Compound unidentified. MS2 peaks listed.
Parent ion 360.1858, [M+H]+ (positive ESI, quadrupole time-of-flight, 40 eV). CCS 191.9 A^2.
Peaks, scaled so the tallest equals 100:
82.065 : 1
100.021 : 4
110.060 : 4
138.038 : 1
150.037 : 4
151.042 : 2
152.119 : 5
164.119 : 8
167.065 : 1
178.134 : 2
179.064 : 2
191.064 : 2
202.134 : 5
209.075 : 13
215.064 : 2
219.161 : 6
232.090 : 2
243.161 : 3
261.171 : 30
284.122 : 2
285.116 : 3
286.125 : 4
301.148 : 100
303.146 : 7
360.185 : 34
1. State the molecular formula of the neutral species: C18H25N5OS
2. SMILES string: CC(=O)NC1(c2nc(C)cs2)CCN(c2cc(C)nc(C(C)C)n2)C1
